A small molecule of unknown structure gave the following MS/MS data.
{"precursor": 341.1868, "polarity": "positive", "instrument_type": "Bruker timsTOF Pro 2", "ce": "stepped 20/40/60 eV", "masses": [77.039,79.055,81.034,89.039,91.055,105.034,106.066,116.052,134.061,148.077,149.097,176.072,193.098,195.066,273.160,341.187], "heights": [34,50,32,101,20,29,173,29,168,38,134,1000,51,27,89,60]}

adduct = [M+H]+
formula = C20H24N2O3
smiles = CC(=O)NCc1ccc(C(=O)N2CCC(C)CC2c2ccco2)cc1
